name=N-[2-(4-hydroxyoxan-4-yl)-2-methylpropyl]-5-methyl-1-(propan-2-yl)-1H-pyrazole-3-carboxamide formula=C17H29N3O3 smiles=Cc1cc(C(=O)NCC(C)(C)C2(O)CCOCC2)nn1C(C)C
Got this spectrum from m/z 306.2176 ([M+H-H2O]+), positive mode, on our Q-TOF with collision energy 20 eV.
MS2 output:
strong (>30%): 306.219 180.113 151.087
medium (5-30%): 169.097 276.210
